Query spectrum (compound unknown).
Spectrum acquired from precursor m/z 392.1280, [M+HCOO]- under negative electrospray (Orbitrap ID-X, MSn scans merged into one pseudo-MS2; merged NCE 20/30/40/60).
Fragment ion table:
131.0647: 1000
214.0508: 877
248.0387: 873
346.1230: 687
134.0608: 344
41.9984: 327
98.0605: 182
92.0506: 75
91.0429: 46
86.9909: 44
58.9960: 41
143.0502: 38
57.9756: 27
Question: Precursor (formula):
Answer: C18H22N3O5S-
Question: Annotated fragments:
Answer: 248.0387 C12H10NO3S-; 214.0508 C12H8NO3-; 131.0647 C5H11N2S-
Question: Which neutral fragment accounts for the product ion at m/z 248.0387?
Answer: C6H12N2O2
Question: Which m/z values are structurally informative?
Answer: 41.9984 = cyanate
Question: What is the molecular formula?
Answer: C17H21N3O3S
Question: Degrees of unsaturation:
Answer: 9
Question: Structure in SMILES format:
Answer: CCN=C1SC(CC(=O)Nc2ccc(C(C)=O)cc2)C(=O)N1CC
